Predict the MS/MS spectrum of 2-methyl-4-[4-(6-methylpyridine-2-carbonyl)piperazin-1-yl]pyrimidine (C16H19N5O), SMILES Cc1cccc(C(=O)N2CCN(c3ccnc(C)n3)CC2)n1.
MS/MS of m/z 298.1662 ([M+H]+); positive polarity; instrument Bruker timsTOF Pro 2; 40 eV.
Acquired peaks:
strong (>30%): 92.050 189.103
medium (5-30%): 119.061 120.045 136.088 159.093 163.088
weak (<5%): 93.045 109.077 162.104 280.156 298.168
CCS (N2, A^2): 176.0
